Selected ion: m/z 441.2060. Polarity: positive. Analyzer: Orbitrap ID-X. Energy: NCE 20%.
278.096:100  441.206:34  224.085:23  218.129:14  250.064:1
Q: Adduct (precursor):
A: [M+H]+
Q: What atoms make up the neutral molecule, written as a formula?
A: C22H28N6O2S
Q: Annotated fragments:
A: 278.096 C13H16N3O2S+, 224.085 C10H14N3OS+, 218.129 C12H16N3O+
Q: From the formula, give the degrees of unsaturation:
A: 12
Q: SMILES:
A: CCN(CC)c1nc2ccsc2c(=O)n1CCC(=O)N1CCN(c2ccccn2)CC1
